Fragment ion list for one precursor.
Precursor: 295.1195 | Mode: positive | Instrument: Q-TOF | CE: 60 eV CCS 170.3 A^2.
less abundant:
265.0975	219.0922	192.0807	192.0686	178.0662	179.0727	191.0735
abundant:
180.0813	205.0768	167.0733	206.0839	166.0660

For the [M+H]+ case the neutral comes to 295.1195 - 1.0073 = 294.1122 Da.
Mass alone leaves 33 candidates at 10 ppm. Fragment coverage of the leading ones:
C16H14N4O2 +1.9 ppm, 100%
C8H18N6O4S +4.1 ppm, 100%
C9H11FN10O +7.1 ppm, 94%
Fragment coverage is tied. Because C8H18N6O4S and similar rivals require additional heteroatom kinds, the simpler C16H14N4O2 is chosen (+1.9 ppm; RDBE 12).
Observed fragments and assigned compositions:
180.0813 C13H10N+, loss of C3H5N3O2
179.0727 C13H9N+, loss of C3H6N3O2
178.0662 C13H8N+, loss of C3H7N3O2
167.0733 C12H9N+, loss of C4H6N3O2
166.0660 C12H8N+, loss of C4H7N3O2
Here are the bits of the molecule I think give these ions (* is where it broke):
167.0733 *C=Cc1nc2ccccc2c(*)c1C
166.0660 *C=Cc1nc2ccccc2c(*)c1C
Result: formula C16H14N4O2, SMILES Cc1c(C=Cc2cnnn2C)nc2ccccc2c1C(=O)O
